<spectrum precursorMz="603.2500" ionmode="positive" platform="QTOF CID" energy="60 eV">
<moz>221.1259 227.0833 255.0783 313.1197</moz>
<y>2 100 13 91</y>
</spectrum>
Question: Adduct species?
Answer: [2M+Na]+
Question: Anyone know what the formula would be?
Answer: C12H22N2O4S
Question: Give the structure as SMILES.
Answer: CC(C)(O)C(=O)N1CCCC(N2CCCS2(=O)=O)C1
